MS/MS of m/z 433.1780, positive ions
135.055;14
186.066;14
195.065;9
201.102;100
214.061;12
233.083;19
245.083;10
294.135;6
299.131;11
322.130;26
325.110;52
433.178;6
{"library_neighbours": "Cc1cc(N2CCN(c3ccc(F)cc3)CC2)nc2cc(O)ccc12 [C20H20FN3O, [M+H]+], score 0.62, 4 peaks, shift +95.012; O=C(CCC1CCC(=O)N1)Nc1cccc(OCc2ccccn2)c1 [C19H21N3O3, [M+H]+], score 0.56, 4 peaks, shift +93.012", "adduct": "[M+H]+", "candidate_formulas": "C23H21FN6O2 (-0.6 ppm), C17H26ClF5N4O (-1.9 ppm), C15H33N2O8PS (+2.8 ppm), C20H22F2N6O3 (-3.3 ppm), C14H29FN4O8S (+4.0 ppm); 94 CHNOPSFCl formulas within 5 ppm", "formula": "C23H21FN6O2", "smiles": "Cc1cccc(NC(=O)C2CCCN(c3ncnc4onc(-c5ccc(F)cc5)c34)C2)n1", "instrument": "Orbitrap ID-X", "collision_energy": "30% (normalized)"}
